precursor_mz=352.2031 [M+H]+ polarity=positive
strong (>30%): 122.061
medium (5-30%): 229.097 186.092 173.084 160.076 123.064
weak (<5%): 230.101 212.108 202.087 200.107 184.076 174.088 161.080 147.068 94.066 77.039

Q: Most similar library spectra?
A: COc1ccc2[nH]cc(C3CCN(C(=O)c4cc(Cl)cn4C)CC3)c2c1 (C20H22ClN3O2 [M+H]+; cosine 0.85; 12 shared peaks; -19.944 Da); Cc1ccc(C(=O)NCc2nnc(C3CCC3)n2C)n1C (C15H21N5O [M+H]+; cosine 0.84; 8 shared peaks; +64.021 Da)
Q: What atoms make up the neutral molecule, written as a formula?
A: C21H25N3O2
Q: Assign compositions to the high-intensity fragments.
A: 229.097 C13H13N2O2+; 173.084 C11H11NO+; 122.061 C7H8NO+
Q: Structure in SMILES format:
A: COc1ccc2[nH]cc(C3CCN(C(=O)c4c(C)ccn4C)CC3)c2c1
Q: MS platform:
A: Bruker timsTOF Pro 2
Q: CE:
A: 40 eV
Q: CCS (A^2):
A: 190.3
